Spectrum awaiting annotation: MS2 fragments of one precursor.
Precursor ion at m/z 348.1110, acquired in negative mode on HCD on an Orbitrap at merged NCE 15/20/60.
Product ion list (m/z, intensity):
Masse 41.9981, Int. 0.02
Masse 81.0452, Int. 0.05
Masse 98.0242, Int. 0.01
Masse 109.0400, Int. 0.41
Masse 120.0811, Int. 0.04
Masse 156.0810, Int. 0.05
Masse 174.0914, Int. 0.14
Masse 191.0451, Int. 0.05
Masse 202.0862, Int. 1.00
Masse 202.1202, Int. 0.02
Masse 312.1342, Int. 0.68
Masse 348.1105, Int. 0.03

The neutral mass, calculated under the [M+Cl]- assumption, is 348.1110 - 34.9694 = 313.1416 Da.
A 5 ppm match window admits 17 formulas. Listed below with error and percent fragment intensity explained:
C11H20N7O2P 0.0 ppm, 99%
C12H20ClN7O -0.6 ppm, 97%
C17H19N3O3 -3.3 ppm, 99%
Candidate C17H19N3O3 preferred (-3.3 ppm, RDBE 10); candidates such as C11H20N7O2P achieve the same coverage only with more heteroatom kinds.
Subformula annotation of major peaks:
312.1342 C17H18N3O3-, loss of hydrogen chloride (ClH)
202.0862 C12H12NO2-, loss of C5H7ClN2O
191.0451 C9H7N2O3-, loss of C8H12ClN
174.0914 C11H12NO-, loss of C6H7ClN2O2
156.0810 C11H10N-, loss of C6H9ClN2O3
120.0811 C8H10N-, loss of C9H9ClN2O3
109.0400 C5H5N2O-, loss of C12H14ClNO2
81.0452 C4H5N2-, loss of C13H14ClNO3
These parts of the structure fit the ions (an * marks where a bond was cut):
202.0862 *C(=O)CCC(=O)Nc1ccc(C)cc1C
191.0451 *C(=O)CCC(=O)NN=Cc1ccco1
174.0914 *CCC(=O)Nc1ccc(C)cc1C
120.0811 *Nc1ccc(C)cc1C
Output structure Cc1ccc(NC(=O)CCC(=O)NN=Cc2ccco2)c(C)c1, formula C17H19N3O3.
